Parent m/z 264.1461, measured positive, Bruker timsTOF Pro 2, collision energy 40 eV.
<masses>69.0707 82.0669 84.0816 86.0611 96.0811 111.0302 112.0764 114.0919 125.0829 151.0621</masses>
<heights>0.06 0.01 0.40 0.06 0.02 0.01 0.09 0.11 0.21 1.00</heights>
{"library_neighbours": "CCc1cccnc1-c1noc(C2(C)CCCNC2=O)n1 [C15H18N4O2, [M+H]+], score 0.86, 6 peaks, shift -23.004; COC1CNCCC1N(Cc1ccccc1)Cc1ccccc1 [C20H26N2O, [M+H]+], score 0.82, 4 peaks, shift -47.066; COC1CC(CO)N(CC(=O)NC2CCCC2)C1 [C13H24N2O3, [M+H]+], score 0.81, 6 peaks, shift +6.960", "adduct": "[M+H]+", "neutral_mass": "263.1382", "formula": "C12H17N5O2", "diagnostic_ions": "84.0816 = tetrahydropyridinium (piperidine type)", "name": "N-(4-cyclopropyl-4H-1,2,4-triazol-3-yl)-3-methyl-2-oxopiperidine-3-carboxamide", "smiles": "CC1(C(=O)Nc2nncn2C2CC2)CCCNC1=O"}
